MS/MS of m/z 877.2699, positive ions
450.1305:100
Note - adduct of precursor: [2M+Na]+
MONOISOTOPIC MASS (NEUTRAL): 427.1413
Identify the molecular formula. C18H25N3O7S
Instrument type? Bruker timsTOF Pro 2
CE: 40 eV
CCS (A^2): 284.6
